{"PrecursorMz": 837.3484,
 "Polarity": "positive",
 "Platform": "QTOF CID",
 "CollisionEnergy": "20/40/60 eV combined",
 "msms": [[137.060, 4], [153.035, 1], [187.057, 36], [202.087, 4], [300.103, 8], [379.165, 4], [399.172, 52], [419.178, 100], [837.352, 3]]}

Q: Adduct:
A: [2M+H]+
Q: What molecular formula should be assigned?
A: C22H24F2N2O4
Q: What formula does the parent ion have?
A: C44H49F4N4O8+
Q: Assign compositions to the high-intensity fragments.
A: 419.178 C22H25F2N2O4+, 379.165 C22H23N2O4+, 300.103 C17H15FNO3+, 202.087 C12H12NO2+, 187.057 C9H9F2O2+, 137.060 C8H9O2+
Q: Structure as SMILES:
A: COc1cc(CN(C)C(=O)c2ccc(CN3CCCC3=O)cc2)ccc1OC(F)F
